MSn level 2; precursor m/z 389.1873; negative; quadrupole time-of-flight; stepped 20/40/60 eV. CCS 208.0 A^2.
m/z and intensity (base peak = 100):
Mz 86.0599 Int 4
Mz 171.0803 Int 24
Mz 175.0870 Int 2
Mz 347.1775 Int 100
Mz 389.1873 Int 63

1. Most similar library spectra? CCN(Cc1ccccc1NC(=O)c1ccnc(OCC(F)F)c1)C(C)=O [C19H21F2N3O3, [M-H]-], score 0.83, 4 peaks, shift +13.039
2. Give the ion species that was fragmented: [M-H]-
3. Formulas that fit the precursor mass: C24H26N2O3 (+0.6 ppm), C18H31ClF4O2 (-0.8 ppm), C17H23FN8O2 (+4.6 ppm), C20H22N8O (+7.5 ppm); 85 CHNOPSFCl formulas within 10 ppm
4. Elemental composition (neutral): C24H26N2O3
5. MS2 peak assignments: 347.1775 C22H23N2O2-, 171.0803 C12H11O-, 86.0599 C4H8NO-
6. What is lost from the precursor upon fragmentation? C2H2O (ketene) to 347.1775
7. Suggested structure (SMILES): CCc1ccc(-c2ccc(C(=O)Nc3ccccc3CN(CC)C(C)=O)o2)cc1
8. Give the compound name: N-{2-[(N-ethylacetamido)methyl]phenyl}-5-(4-ethylphenyl)furan-2-carboxamide
